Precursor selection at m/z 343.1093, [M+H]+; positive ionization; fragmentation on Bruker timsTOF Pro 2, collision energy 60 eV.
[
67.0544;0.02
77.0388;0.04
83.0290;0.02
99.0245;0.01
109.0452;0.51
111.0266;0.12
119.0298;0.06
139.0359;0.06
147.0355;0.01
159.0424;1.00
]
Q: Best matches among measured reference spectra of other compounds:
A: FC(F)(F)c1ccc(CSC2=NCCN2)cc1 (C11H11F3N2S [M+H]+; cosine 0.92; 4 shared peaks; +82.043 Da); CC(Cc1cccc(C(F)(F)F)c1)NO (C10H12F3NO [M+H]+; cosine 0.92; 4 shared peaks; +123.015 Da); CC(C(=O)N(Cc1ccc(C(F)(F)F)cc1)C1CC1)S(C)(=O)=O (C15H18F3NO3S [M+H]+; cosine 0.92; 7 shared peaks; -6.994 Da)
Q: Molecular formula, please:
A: C16H17F3N2OS
Q: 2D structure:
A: CN(Cc1ccc(C(F)(F)F)cc1)C(=O)NCCc1cccs1
